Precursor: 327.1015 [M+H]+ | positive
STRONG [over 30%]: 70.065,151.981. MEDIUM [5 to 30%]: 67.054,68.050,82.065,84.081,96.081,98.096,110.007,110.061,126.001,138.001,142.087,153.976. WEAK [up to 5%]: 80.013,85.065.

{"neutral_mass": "326.0936", "formula": "C14H18N2O5S", "precursor_ion": "C14H19N2O5S+", "fragments": "151.981 C6H2NO2S+, 142.087 C7H12NO2+, 70.065 C4H8N+", "groups": "ester, amide, methoxy, carbamate, piperidine, thiophene", "smiles": "COC(=O)c1sccc1NC(=O)C1CCCN(C(=O)OC)C1", "instrument": "Bruker timsTOF Pro 2", "collision_energy": "60 eV", "ccs": "171.8"}
